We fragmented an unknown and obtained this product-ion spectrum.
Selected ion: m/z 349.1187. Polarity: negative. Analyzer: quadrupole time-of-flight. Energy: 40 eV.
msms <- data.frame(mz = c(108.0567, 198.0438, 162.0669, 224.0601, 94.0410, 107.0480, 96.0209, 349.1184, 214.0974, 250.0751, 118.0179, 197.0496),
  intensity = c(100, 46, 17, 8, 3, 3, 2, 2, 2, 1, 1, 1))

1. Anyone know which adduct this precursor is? [M-H]-
2. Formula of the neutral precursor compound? C15H19ClN6O2
3. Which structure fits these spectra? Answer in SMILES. CN(C)C(=O)c1cnc(NCC2CCC(c3ncn[nH]3)O2)c(Cl)c1
4. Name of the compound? 5-chloro-N,N-dimethyl-6-({[(2R,5S)-5-(1H-1,2,4-triazol-5-yl)oxolan-2-yl]methyl}amino)pyridine-3-carboxamide
